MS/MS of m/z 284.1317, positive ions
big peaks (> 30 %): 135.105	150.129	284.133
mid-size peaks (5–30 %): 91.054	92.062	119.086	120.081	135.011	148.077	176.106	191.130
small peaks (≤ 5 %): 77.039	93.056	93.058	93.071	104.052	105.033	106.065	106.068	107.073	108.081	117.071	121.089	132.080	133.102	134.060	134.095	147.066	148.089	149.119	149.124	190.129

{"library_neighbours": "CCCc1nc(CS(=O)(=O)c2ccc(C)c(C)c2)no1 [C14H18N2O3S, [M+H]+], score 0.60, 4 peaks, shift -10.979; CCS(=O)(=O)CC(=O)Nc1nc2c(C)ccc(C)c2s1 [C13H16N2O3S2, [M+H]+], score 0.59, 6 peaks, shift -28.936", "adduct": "[M+H]+", "candidate_formulas": "C14H21NO3S (+0.7 ppm), C11H22FNO4S (-3.3 ppm), C10H21NO8 (-8.1 ppm); 21 CHNOPSFCl formulas within 10 ppm", "formula": "C14H21NO3S", "precursor_ion": "C14H22NO3S+", "fragments": "191.130 C12H17NO+; 150.129 C10H16N+; 135.105 C9H13N+; 135.011 C4H7O3S+; 120.081 C8H10N+; 119.086 C9H11+; 92.062 C7H8+; 91.054 C7H7+", "diagnostic_ions": "91.054 = benzyl/tropylium", "groups": "amide, sulfone, benzene ring", "smiles": "CC(C)c1cccc(CNC(=O)CS(=O)(=O)CC)c1", "instrument": "Bruker timsTOF Pro 2", "collision_energy": "20/40/60 eV combined", "ccs": "164.1"}
